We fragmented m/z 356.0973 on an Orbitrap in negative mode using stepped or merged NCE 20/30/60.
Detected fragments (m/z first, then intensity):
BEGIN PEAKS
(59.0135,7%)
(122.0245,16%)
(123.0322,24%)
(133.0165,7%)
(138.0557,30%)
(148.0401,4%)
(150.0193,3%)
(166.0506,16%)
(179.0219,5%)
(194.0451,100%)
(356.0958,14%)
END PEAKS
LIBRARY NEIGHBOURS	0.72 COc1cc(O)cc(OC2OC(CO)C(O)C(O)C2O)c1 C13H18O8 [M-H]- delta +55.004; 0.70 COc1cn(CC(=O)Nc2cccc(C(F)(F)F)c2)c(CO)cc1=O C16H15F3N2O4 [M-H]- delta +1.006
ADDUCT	[M-H]-
CANDIDATE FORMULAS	C20H15N5S (-0.7 ppm), C12H25ClN3O3PS (+0.8 ppm), C9H15ClF3N9O (+1.6 ppm), C15H19NO9 (-3.9 ppm), C7H19F4N7OS2 (+4.8 ppm); 48 CHNOPSFCl formulas within 5 ppm
FORMULA	C15H19NO9
FRAGMENTS	194.0451 C9H8NO4-; 166.0506 C8H8NO3-; 138.0557 C7H8NO2-; 123.0322 C6H5NO2-; 122.0245 C6H4NO2-
DIAGNOSTIC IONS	59.0135 = acetate or sugar cross-ring ion
NAME	(2S,3R,4S,5S,6R)-2-[[(2R)-3-hydroxy-7-methoxy-2H-1,4-benzoxazin-2-yl]oxy]-6-(hydroxymethyl)oxane-3,4,5-triol
SMILES	C1(OC2OC(CO)C(O)C(O)C2O)Oc2cc(OC)ccc2NC1=O
REPORTED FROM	Zea mays
